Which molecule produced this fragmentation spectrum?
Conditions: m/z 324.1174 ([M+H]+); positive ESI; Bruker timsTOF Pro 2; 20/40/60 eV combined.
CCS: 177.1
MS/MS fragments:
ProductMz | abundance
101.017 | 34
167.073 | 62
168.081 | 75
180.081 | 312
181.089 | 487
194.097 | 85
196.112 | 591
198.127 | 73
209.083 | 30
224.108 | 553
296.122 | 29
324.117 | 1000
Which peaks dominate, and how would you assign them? 224.108 C15H14NO+; 196.112 C14H14N+; 181.089 C13H11N+. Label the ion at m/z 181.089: C13H11N+. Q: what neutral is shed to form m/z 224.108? C3H4N2S. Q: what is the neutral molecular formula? C18H17N3OS. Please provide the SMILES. C1(C)CCc2nc3ccccc3c(C(=O)Nc3nccs3)c2C1.
